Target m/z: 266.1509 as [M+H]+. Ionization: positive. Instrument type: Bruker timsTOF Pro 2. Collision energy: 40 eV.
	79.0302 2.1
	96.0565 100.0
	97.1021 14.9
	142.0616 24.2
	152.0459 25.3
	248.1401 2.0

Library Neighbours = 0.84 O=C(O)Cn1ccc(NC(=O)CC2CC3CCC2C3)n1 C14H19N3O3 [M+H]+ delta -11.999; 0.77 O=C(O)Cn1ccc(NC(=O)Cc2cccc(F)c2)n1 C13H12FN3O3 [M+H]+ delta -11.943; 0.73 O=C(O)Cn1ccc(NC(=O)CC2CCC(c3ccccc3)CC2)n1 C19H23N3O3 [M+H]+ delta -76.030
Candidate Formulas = C13H19N3O3 (+3.7 ppm), C8H20ClN7O (+6.9 ppm), C10H23N3O3S (-9.0 ppm), C8H17F2N7O (-10.0 ppm); 11 CHNOPSFCl formulas within 10 ppm
Formula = C13H19N3O3
Fragments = 152.0459 C6H6N3O2+; 142.0616 C5H8N3O2+; 96.0565 C4H6N3+
Smiles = CC1CCCC(C(=O)Nc2ccn(CC(=O)O)n2)C1
Name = 2-[3-(3-methylcyclohexaneamido)-1H-pyrazol-1-yl]acetic acid
